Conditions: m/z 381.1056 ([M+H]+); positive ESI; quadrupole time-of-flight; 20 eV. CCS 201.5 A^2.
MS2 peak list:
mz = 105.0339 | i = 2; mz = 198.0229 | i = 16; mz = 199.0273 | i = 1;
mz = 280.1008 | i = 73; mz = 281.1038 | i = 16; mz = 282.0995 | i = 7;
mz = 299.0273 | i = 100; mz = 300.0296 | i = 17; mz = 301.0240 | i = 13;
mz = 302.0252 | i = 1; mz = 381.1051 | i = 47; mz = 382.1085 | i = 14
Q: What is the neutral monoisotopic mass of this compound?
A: 380.0977
Q: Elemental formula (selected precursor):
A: C16H21N4O3S2+
Q: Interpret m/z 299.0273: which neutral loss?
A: C6H10
Q: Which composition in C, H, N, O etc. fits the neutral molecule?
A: C16H20N4O3S2
Q: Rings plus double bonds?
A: 9
Q: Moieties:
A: amide, sulfonamide, benzene ring
Q: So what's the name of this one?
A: 4-[cyclohexyl(methyl)sulfamoyl]-N-(1,3,4-thiadiazol-2-yl)benzamide
Q: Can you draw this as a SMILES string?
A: C1CCCC(N(C)S(=O)(=O)c2ccc(C(=O)Nc3nncs3)cc2)C1
